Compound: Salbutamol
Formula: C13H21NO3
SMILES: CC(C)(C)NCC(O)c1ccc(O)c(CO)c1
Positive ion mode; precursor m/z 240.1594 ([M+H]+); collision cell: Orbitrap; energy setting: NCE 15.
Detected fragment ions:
MZ = [222.149, 166.086, 148.075, 240.159];
rel_int = [100, 71, 67, 27];
